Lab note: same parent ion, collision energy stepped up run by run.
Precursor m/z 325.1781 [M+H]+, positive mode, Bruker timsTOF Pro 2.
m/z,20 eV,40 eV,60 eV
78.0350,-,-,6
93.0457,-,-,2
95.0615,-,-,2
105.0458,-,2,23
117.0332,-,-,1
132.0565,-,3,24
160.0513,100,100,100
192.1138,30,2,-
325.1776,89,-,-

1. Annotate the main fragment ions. 192.1138 C10H14N3O+; 160.0513 C8H6N3O+; 132.0565 C7H6N3+; 105.0458 C6H5N2+
2. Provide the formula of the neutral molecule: C17H20N6O
3. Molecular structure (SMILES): Cc1ccn2ncc(C(=O)N3CCCC(c4cc(C)[nH]n4)C3)c2n1
4. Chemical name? 3-(5-methyl-1H-pyrazol-3-yl)-1-{5-methylpyrazolo[1,5-a]pyrimidine-3-carbonyl}piperidine
